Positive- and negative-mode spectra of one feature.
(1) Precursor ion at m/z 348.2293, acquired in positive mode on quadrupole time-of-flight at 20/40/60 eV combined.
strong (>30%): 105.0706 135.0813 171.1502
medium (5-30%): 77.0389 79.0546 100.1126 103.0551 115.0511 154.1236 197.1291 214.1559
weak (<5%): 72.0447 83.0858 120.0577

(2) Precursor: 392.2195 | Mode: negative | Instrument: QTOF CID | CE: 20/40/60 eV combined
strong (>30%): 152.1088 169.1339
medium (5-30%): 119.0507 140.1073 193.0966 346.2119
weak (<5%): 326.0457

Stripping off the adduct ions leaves 347.2220 from 348.2293 as [M+H]+, 347.2213 from 392.2195 as [M+HCOO]-.
- Formula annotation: C19H29N3O3
- Formula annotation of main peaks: from the [M+HCOO]- precursor, 346.2119 C19H28N3O3-; 193.0966 C10H13N2O2-; 169.1339 C9H17N2O-; 152.1088 C9H14NO-; 140.1073 C8H14NO-
- Structure, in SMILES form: COc1ccccc1C(C)NC(=O)NCCC(=O)NC1CCCCC1
